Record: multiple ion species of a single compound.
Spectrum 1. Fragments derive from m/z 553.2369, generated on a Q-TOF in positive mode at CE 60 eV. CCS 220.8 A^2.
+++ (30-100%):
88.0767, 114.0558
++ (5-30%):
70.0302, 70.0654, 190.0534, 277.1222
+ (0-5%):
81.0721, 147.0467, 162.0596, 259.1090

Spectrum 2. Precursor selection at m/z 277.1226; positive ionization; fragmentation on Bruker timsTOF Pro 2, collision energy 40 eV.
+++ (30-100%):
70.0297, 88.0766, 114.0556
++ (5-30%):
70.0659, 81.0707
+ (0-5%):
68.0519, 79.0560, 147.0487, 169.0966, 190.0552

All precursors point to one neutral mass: 276.1148 from 553.2369 as [2M+H]+, 276.1153 from 277.1226 as [M+H]+.
1. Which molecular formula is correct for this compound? C11H20N2O4S
2. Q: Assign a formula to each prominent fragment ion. from the [2M+H]+ precursor, 190.0534 C7H12NO3S+, 114.0558 C5H8NO2+, 88.0767 C4H10NO+, 70.0654 C4H8N+, 70.0302 C3H4NO+
3. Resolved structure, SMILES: O=C(NCC1CCCCS1(=O)=O)N1CCOCC1
